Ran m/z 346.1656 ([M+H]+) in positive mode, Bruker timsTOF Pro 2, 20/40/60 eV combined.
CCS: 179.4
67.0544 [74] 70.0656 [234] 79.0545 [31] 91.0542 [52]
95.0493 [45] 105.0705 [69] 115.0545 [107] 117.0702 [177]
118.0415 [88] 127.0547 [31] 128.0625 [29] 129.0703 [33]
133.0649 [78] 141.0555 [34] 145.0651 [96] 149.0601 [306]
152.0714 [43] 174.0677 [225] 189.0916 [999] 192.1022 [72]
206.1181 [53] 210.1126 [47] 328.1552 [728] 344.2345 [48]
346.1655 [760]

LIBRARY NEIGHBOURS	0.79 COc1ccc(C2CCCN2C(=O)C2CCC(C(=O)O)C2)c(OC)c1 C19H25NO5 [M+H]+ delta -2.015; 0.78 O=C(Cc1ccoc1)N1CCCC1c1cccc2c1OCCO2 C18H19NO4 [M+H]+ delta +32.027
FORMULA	C19H23NO5
FRAGMENTS	328.1552 C19H22NO4+; 189.0916 C12H13O2+; 149.0601 C9H9O2+
NEUTRAL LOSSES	H2O (water) to 328.1552
DIAGNOSTIC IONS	70.0656 = pyrrolinium (proline/pyrrolidine immonium)
SMILES	C1C(C(=O)O)CCC1C(=O)N1CCCC1c1cccc2c1OCCO2
